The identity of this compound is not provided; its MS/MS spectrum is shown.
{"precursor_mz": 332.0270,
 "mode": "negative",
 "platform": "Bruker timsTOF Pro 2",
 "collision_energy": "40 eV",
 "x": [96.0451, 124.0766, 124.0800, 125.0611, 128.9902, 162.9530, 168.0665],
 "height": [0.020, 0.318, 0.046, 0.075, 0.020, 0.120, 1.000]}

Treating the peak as [M-H]- leaves a neutral of 332.0270 + 1.0073 = 333.0343 Da.
Mass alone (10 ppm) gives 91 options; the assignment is C14H14Cl2FNO3, error +2.4 ppm, RDBE 7.
Fragment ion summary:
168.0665 C8H10NO3-, loss of C6H3Cl2F
162.9530 C6H2Cl2F-, loss of C8H11NO3
125.0611 C7H9O2-, loss of C7H4Cl2FNO
124.0766 C7H10NO-, loss of C7H3Cl2FO2
Fragment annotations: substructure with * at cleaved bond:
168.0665 *C(=O)NC1CCC(C(=O)O)CC1
162.9530 *c1cc(F)c(Cl)cc1Cl
125.0611 *C1CCC(C(=O)O)CC1
With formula C14H14Cl2FNO3, the structure that explains the spectrum is O=C(NC1CCC(C(=O)O)CC1)c1cc(F)c(Cl)cc1Cl.
